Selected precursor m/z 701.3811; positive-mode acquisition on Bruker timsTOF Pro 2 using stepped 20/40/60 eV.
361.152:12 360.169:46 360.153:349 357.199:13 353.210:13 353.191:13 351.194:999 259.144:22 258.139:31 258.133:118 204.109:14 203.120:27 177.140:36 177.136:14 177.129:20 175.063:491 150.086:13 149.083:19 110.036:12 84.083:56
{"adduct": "[2M+H]+", "neutral_mass": "350.1855", "formula": "C19H22N6O", "fragments": "351.194 C19H23N6O+, 258.133 C13H16N5O+, 177.140 C11H17N2+, 175.063 C8H7N4O+", "groups": "amide, aniline nitrogen, benzene ring, piperidine, pyrazole", "smiles": "Cn1cc(-c2n[nH]cc2C(=O)N2CCCC(Nc3ccccc3)C2)cn1", "name": "1-{1'-methyl-1H,1'H-[3,4'-bipyrazole]-4-carbonyl}-N-phenylpiperidin-3-amine"}
